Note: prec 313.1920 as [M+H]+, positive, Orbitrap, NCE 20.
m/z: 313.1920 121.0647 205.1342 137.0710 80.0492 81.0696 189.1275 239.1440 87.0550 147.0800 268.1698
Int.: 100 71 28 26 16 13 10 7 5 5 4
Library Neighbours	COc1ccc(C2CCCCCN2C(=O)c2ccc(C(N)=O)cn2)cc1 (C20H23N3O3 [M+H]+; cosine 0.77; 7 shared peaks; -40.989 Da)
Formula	C19H24N2O2
Fragments	205.1342 C12H17N2O+; 137.0710 C7H9N2O+; 121.0647 C8H9O+; 81.0696 C6H9+; 80.0492 C5H6N+
Groups	amide, methoxy, benzene ring
Smiles	COc1ccc(C2CCCCN(C(=O)Cn3cccc3)C2)cc1
